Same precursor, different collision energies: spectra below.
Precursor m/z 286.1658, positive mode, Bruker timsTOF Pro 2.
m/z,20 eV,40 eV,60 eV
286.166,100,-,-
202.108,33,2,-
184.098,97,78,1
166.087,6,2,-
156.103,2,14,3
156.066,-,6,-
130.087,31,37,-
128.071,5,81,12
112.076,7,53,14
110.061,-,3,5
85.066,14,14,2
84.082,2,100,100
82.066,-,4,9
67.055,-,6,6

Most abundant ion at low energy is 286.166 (C14H24NO5+); at high energy it is 84.082 (C5H10N+).
- Which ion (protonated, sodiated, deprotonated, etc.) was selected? [M+H]+
- Main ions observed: 202.108 C9H16NO4+, 184.098 C9H14NO3+, 156.103 C8H14NO2+, 130.087 C6H12NO2+, 128.071 C6H10NO2+, 112.076 C6H10NO+, 85.066 C5H9O+, 84.082 C5H10N+
- Which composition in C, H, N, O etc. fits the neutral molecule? C14H23NO5
- Inferred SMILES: O=C(O)C1CCCN(C(=O)CCOCC2CCCO2)C1
